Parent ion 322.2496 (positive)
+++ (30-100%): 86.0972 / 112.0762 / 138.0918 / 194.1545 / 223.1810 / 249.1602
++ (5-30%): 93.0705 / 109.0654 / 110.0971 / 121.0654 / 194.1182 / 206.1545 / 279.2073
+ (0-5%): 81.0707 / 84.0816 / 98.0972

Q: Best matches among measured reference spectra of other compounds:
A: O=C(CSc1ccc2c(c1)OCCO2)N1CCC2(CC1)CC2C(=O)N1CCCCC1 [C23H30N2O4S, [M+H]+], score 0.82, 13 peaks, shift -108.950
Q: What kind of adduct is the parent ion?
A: [M+H]+
Q: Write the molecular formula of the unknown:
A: C18H31N3O2
Q: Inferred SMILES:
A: CC(N)C(C)C(=O)N1CCC2(CC1)CC2C(=O)N1CCCCC1
Q: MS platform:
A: Bruker timsTOF Pro 2
Q: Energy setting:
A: 40 eV
Q: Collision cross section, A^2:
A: 178.4
